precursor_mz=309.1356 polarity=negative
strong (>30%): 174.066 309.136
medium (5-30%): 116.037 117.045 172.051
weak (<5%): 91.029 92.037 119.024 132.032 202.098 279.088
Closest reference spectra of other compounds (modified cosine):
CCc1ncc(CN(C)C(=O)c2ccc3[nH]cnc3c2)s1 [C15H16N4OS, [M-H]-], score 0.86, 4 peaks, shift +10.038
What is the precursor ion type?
[M-H]-
What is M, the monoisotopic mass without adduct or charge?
310.1430
Which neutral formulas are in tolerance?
C17H18N4O2 (-0.3 ppm), C12H21F3N4S (-3.3 ppm), C11H24Cl2N6 (-3.5 ppm), C16H22O6 (+4.0 ppm); 18 CHNOPSFCl formulas within 5 ppm
Deduce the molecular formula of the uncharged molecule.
C17H18N4O2
Structural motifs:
amide; benzene ring; pyridine; imidazole
Enter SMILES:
CCOc1ncccc1CN(C)C(=O)c1ccc2nc[nH]c2c1
Identify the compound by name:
N-[(2-ETHOXYPYRIDIN-3-YL)METHYL]-N-METHYL-1H-1,3-BENZODIAZOLE-5-CARBOXAMIDE
Instrument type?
Orbitrap ID-X
Energy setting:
NCE 20/45/60 merged
